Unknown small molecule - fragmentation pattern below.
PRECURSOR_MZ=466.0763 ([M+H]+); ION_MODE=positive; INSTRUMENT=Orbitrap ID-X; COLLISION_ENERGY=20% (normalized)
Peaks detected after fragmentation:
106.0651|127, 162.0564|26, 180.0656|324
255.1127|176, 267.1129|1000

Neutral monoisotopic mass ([M+H]+): 466.0763 - 1.0073 = 465.0690 Da
The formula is C23H20BrN3O3 (+0.5 ppm, RDBE 15).
Fragments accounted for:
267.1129 C16H15N2O2+, loss of C7H6BrNO
255.1127 C15H15N2O2+, loss of C8H6BrNO
106.0651 C7H8N+, loss of C16H13BrN2O3
The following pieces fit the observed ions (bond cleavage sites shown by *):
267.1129 *Cc1ccc(NC(=O)c2cc3c([nH]c2=O)CCC3)cc1
255.1127 *c1ccc(NC(=O)c2cc3c([nH]c2=O)CCC3)cc1
Formula C23H20BrN3O3 - structure O=C(NCc1ccc(NC(=O)c2cc3c([nH]c2=O)CCC3)cc1)c1ccc(Br)cc1.
